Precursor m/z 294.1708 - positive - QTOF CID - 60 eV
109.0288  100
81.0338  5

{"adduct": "[M+H]+", "candidate_formulas": "C17H19N5 (-1.8 ppm), C16H23NO4 (+2.8 ppm), C14H28FNS2 (-4.1 ppm), C17H24FNS (+7.4 ppm), C11H21F2N5O2 (-9.6 ppm); 15 CHNOPSFCl formulas within 10 ppm", "formula": "C16H23NO4", "precursor_ion": "C16H24NO4+", "fragments": "109.0288 C6H5O2+, 81.0338 C5H5O+", "groups": "amide; piperidine; furan", "smiles": "Cc1ccoc1C(=O)N1CCC(OCC2CCOC2)CC1"}
